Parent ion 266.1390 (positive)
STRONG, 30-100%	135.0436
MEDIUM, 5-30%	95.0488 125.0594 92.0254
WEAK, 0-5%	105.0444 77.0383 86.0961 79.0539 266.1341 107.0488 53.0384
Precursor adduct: [M+H]+
Candidate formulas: C14H19NO4 (+1.2 ppm), C12H21F2NOS (+2.0 ppm), C11H20FNO5 (-3.1 ppm), C15H15N5 (-3.9 ppm); 7 CHNOPSFCl formulas within 5 ppm
What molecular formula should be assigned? C14H19NO4
Which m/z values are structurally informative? 135.0436 = methylenedioxybenzyl or methoxybenzoyl, 86.0961 = leucine/isoleucine immonium, 77.0383 = phenyl
Enter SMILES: COc1ccc(C(=O)NC(CC(C)C)C(=O)O)cc1
Instrument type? Orbitrap ID-X
Collision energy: stepped or merged NCE 15/20/60
